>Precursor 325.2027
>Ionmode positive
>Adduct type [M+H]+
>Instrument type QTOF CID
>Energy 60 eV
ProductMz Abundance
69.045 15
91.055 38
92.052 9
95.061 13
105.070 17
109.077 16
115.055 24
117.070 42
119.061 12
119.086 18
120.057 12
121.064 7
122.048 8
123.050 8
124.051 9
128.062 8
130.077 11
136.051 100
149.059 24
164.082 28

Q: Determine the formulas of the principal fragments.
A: 164.082 C8H10N3O+; 149.059 C7H7N3O+; 136.051 C6H6N3O+; 119.086 C9H11+; 117.070 C9H9+; 115.055 C9H7+; 105.070 C8H9+; 91.055 C7H7+
Q: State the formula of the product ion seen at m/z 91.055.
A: C7H7+
Q: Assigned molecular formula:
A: C19H24N4O
Q: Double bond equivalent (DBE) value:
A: 10
Q: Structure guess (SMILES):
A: Cn1cc(NC(=O)N2CCCc3ccccc3CC2)c(C2CC2)n1
Q: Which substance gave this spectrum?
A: N-(3-cyclopropyl-1-methyl-1H-pyrazol-4-yl)-1,2,3,4,5,6-hexahydro-3-benzazocine-3-carboxamide
